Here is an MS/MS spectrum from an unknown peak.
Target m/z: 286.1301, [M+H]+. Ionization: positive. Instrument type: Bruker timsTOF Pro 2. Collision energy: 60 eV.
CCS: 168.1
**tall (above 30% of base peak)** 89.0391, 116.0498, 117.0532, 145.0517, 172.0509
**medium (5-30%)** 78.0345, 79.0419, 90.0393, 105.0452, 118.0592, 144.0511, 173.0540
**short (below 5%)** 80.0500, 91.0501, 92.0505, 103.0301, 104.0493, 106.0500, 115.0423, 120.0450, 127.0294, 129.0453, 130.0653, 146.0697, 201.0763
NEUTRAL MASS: 285.1226
PRECURSOR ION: C14H16N5O2+
FORMULA: C14H15N5O2
SMILES: O=C1CN(C(=O)c2cn[nH]c2-c2ccncc2)CCCN1
